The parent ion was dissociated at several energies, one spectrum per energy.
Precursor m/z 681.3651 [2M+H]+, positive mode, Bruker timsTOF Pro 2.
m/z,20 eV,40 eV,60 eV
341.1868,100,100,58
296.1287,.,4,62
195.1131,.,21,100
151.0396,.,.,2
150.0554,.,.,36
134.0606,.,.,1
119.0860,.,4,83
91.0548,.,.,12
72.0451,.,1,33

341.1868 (C20H25N2O3+) rules the low-energy spectrum, and 195.1131 (C10H15N2O2+) rules the high-energy one.
Fragments	341.1868 C20H25N2O3+, 296.1287 C18H18NO3+, 195.1131 C10H15N2O2+, 150.0554 C8H8NO2+, 119.0860 C9H11+, 91.0548 C7H7+, 72.0451 C3H6NO+
Formula	C20H24N2O3
Smiles	COc1cc(C(=O)N(C)C)ccc1NC(=O)C(C)(C)c1ccccc1
